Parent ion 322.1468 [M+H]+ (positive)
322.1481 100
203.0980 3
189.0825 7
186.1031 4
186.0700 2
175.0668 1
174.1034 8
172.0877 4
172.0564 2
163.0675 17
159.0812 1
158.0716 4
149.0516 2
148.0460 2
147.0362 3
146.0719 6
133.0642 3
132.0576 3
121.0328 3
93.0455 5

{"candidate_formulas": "C18H16FN5 (+1.7 ppm), C12H21ClFN5O2 (+8.5 ppm), C11H21FN5O3P (+9.1 ppm), C16H26Cl2FN (-9.7 ppm); 33 CHNOPSFCl formulas within 10 ppm", "formula": "C18H16FN5", "smiles": "c1ccc2nnc(C3CCCN(c4cccc(F)c4C#N)C3)n2c1", "instrument": "Bruker timsTOF Pro 2", "collision_energy": "20/40/60 eV combined", "ccs": "168.5"}
